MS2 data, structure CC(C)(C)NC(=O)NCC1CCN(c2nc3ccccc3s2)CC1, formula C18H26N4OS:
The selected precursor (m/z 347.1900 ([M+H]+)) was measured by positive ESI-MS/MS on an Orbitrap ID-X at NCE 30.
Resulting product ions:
dominant (>30%) at m/z 274.101, 248.122, 347.190, 291.128.
intermediate (5-30%) at m/z 231.095, 123.055.
